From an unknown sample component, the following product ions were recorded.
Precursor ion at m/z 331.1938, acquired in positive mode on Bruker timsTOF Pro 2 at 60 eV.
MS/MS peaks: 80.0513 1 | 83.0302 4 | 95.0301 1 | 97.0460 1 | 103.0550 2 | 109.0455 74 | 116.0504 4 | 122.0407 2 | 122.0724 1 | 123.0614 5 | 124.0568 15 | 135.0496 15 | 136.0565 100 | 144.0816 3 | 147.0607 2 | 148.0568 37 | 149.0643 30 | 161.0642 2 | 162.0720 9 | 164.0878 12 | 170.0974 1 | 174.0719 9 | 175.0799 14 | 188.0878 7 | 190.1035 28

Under [M+H]+, neutral M equals 331.1938 - 1.0073 = 330.1865 Da.
Formula: C18H23FN4O, +2.8 ppm, RDBE 9 (one of 28 candidates at 10 ppm).
Formulas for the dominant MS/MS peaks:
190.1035 C12H13FN+, loss of C6H11N3O
175.0799 C11H10FN+, loss of C7H14N3O
164.0878 C10H11FN+, loss of C8H13N3O
149.0643 C9H8FN+, loss of C9H16N3O
148.0568 C9H7FN+, loss of C9H17N3O
136.0565 C8H7FN+, loss of C10H17N3O
135.0496 C8H6FN+, loss of C10H18N3O
124.0568 C7H7FN+, loss of C11H17N3O
109.0455 C7H6F+, loss of C11H18N4O; fluorobenzyl
So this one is N-{[5-fluoro-2-(4-methoxypiperidin-1-yl)phenyl]methyl}-N-methylpyrimidin-2-amine, C18H23FN4O, with SMILES C(c1cc(F)ccc1N1CCC(OC)CC1)N(C)c1ncccn1.
